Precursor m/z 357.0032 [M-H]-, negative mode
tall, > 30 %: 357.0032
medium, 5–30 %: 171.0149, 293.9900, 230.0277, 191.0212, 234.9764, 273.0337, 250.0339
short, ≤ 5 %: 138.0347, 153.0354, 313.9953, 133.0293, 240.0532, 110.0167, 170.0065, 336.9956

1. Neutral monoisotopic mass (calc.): 358.0093
2. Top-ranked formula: C13H11FN2O5S2
3. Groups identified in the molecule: ester; amide; methoxy; sulfonamide; benzene ring; thiophene; aryl fluoride
4. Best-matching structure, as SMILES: COC(=O)c1ccc(S(=O)(=O)Nc2ccsc2C(N)=O)c(F)c1
5. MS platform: Bruker timsTOF Pro 2
6. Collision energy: 20/40/60 eV combined
7. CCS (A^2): 187.2
